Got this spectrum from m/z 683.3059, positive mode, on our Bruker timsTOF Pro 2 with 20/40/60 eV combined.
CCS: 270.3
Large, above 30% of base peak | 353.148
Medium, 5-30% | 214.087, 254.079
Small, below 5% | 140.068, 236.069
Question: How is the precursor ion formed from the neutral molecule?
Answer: [2M+Na]+
Question: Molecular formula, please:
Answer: C18H22N2O4
Question: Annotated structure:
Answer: CC(C)C(NC(=O)CCCc1ncc(-c2ccccc2)o1)C(=O)O
Question: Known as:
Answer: 3-methyl-2-[4-(5-phenyl-1,3-oxazol-2-yl)butanamido]butanoic acid
